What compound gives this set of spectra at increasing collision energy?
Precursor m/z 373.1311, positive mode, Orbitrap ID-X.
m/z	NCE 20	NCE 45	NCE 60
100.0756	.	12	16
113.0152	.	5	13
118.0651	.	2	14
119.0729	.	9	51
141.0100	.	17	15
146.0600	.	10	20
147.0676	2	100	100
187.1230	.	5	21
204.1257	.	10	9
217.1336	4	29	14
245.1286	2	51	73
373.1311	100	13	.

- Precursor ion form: [M+H]+
- Key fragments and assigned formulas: 245.1286 C14H17N2O2+, 217.1336 C13H17N2O+, 187.1230 C12H15N2+, 146.0600 C9H8NO+, 141.0100 C7H6ClO+, 119.0729 C8H9N+, 118.0651 C8H8N+, 113.0152 C6H6Cl+
- Formula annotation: C20H21ClN2O3
- 2D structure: Cc1ccc(NC(=O)COc2ccc(Cl)cc2)cc1N1CCCCC1=O
